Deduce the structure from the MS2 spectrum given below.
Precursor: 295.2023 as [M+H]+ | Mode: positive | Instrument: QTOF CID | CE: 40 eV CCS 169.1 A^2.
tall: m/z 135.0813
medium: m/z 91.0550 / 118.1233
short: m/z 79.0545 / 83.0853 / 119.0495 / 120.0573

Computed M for [M+H]+: 295.2023 - 1.0073 = 294.1950
13 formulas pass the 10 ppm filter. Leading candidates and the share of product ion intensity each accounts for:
C16H26N2O3 +2.3 ppm, 100%
C11H27ClN6O +5.2 ppm, 10%
C10H27N6O2P +5.8 ppm, 10%
C14H23FN6 -6.1 ppm, 15%
The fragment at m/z 135.0813 argues against C14H23FN6, since only C16H26N2O3 gives a fit, namely C9H11O+.
On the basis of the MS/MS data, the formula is C16H26N2O3 (+2.3 ppm; 5 rings and double bonds).
How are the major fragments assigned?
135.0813 C9H11O+, loss of C7H16N2O2
118.1233 C6H16NO+, loss of C10H11NO2
91.0550 C7H7+, loss of C9H20N2O3; benzyl/tropylium
83.0853 C6H11+, loss of C10H16N2O3
Proposed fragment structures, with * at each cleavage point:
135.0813 *Cc1ccc(OC)c(C)c1
118.1233 *NC(CO)CC(C)C
91.0550 *c1ccc(*)c(C)c1
83.0853 *CC(*)CC(C)C
Solution: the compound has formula C16H26N2O3 and SMILES COc1ccc(CNC(=O)NC(CO)CC(C)C)cc1C.
